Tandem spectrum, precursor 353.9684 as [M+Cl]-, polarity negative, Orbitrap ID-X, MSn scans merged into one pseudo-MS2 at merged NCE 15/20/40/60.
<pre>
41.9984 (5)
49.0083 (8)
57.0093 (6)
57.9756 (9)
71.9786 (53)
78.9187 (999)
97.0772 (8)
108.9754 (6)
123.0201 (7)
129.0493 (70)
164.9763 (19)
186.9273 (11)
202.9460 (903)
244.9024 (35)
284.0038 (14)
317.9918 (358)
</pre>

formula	C10H14BrN3O2S
diagnostic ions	78.9187 = bromide
groups	amide, furan, aryl bromide
smiles	CC(C)CNC(=S)NNC(=O)c1ccc(Br)o1
